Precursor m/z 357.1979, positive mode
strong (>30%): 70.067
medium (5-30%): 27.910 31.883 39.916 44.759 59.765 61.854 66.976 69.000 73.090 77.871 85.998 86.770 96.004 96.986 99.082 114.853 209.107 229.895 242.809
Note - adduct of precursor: [M+H]+
Formulas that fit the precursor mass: C15H31Cl2FN4 (-1.0 ppm), C21H25FN2O2 (+1.7 ppm), C13H32N4O3S2 (-2.7 ppm), C16H23F3N6 (-8.4 ppm); 51 CHNOPSFCl formulas within 10 ppm
Top-ranked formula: C21H25FN2O2
Total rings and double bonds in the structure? 10
Connectivity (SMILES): Cc1ccccc1C(=O)NC(CC(C)C)C(=O)NCc1ccccc1F
Which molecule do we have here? N-[(2-fluorophenyl)methyl]-4-methyl-2-[(2-methylphenyl)formamido]pentanamide
Which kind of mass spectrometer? Bruker timsTOF Pro 2
CE: 60 eV
Collision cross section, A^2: 265.0
